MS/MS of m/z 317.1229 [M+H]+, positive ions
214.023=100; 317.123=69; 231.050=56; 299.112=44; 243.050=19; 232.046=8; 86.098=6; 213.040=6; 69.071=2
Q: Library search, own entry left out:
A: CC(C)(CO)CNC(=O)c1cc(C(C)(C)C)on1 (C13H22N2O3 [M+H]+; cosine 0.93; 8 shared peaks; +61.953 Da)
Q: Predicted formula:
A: C13H15F3N4O2
Q: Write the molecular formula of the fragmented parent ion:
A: C13H16F3N4O2+
Q: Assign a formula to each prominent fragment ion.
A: 299.112 C13H14F3N4O+, 231.050 C8H6F3N4O+, 214.023 C8H3F3N3O+
Q: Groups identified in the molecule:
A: amide, alcohol, imidazole, trifluoromethyl
Q: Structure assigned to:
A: N-[(2S)-1-hydroxy-3-methylbutan-2-yl]-3-(trifluoromethyl)imidazo[1,5-a]pyrazine-1-carboxamide
Q: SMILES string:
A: CC(C)C(CO)NC(=O)c1nc(C(F)(F)F)n2ccncc12
Q: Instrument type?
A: Bruker timsTOF Pro 2
Q: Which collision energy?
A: 20 eV
